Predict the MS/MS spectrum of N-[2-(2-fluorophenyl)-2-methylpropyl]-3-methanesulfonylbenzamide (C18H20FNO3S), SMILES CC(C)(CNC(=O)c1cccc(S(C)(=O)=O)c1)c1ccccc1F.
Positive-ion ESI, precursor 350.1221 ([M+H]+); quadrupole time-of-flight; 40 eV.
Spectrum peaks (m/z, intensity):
78.986|2 (CH3O2S+)
83.031|4
104.050|2
105.034|3
109.046|100 (C7H6F+)
122.061|5
123.061|7 (C8H8F+)
155.017|7
157.032|11
183.011|60 (C8H7O3S+)
200.038|34 (C8H10NO3S+)
